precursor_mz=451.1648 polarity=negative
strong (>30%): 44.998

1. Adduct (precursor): [M+HCOO]-
2. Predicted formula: C20H19FN8O
3. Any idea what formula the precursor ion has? C21H20FN8O3-
4. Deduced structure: CN(C(=O)c1ccn(C)n1)C1CN(c2ccc3nnc(-c4cccc(F)c4)n3n2)C1
5. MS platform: Orbitrap ID-X
6. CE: NCE 20
